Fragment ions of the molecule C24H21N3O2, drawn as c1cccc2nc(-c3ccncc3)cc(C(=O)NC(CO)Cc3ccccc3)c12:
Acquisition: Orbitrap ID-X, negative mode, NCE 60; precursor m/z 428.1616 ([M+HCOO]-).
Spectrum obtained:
41.998   999 = CNO-;
205.075   940;
204.068   186
